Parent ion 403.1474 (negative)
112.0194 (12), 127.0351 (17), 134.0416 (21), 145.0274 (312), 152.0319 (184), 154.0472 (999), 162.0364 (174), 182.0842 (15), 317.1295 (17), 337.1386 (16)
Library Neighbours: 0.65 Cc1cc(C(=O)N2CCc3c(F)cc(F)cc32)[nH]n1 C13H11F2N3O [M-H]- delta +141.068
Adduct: [M+HCOO]-
Neutral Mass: 358.1504
Formula: C17H21F3N2O3
Precursor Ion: C18H22F3N2O5-
Fragments: 162.0364 C9H5FNO-; 154.0472 C8H6F2N-; 152.0319 C8H4F2N-; 145.0274 C7H4F3-
Smiles: COC1CCCCN(CC(=O)NCCc2ccc(F)c(F)c2F)C1=O
Instrument: Bruker timsTOF Pro 2
Collision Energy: 40 eV
Ccs: 187.2
